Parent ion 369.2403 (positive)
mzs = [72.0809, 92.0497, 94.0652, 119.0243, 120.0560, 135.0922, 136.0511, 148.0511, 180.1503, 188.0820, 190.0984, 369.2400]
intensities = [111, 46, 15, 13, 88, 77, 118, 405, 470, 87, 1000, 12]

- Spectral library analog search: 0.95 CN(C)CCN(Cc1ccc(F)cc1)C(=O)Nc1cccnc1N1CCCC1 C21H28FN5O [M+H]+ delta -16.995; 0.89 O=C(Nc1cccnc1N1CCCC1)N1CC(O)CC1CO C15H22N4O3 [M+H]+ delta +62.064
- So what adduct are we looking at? [M+H]+
- Formula: C20H28N6O
- What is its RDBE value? 10
- Structure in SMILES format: CN(C)CCN(Cc1cccnc1)C(=O)Nc1cccnc1N1CCCC1
- Which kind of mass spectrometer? Bruker timsTOF Pro 2
- Collision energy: stepped 20/40/60 eV
- Collision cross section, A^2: 187.4
